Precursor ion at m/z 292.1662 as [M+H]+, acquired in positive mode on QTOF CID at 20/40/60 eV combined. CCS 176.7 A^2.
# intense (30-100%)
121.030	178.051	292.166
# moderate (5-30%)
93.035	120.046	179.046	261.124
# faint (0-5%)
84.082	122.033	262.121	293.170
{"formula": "C15H21N3O3", "smiles": "CNC1CCCN(C(=O)c2ccc(OCC(N)=O)cc2)C1", "name": "2-{4-[3-(methylamino)piperidine-1-carbonyl]phenoxy}acetamide"}
